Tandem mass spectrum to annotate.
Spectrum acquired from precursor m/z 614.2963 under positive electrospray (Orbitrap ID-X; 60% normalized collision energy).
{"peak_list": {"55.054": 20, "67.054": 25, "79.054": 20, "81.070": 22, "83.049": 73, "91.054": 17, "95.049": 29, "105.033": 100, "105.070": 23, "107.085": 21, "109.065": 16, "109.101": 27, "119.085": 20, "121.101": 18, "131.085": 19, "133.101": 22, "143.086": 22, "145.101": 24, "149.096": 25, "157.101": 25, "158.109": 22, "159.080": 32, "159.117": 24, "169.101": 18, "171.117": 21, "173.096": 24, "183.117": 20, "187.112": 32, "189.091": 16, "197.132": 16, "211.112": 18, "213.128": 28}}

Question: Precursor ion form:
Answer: [M+NH4]+
Question: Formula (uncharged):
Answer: C33H40O10
Question: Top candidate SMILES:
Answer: C(C)(=O)OC12CC(C)C(OC(=O)c3ccccc3)C1C(OC(C)=O)C(C)=CC(=O)C(OC(C)=O)C(C)(C)C=CC(C)C2=O
